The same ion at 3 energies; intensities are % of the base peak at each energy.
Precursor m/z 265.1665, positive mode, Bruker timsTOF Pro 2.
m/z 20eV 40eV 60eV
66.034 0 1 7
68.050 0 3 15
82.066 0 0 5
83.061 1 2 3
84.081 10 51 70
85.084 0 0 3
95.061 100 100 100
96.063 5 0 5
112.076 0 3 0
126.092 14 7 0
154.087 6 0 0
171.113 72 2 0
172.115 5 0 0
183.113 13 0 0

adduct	[M+H]+
fragments	183.113 C9H15N2O2+; 171.113 C8H15N2O2+; 126.092 C7H12NO+; 95.061 C5H7N2+; 84.081 C5H10N+; 68.050 C4H6N+
formula	C13H20N4O2
name	1-acetyl-3-methyl-N-[(3-methyl-1H-pyrazol-4-yl)methyl]pyrrolidine-3-carboxamide
smiles	CC(=O)N1CCC(C)(C(=O)NCc2c[nH]nc2C)C1
